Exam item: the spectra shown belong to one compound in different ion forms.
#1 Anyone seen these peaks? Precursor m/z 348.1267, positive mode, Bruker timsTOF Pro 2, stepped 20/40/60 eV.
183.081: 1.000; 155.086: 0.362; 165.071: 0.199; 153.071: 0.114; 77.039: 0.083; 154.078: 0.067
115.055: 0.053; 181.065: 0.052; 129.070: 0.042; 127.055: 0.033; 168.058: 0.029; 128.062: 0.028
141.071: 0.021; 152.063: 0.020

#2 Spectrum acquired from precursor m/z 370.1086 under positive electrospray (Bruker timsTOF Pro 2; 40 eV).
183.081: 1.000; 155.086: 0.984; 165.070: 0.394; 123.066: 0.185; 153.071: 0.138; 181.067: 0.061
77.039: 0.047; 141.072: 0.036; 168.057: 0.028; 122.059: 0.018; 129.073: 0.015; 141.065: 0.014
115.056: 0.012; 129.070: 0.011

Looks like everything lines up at 347.1194 from 348.1267 as [M+H]+, 347.1194 from 370.1086 as [M+Na]+ neutral.
Top-ranked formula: C18H21NO4S. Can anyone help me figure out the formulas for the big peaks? from the [M+H]+ precursor, 183.081 C13H11O+; 165.071 C13H9+; 155.086 C12H11+; 153.071 C12H9+; 77.039 C6H5+. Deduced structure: c1(CS(=O)(=O)C(C)C(=O)N(C)C)ccccc1Oc1ccccc1.
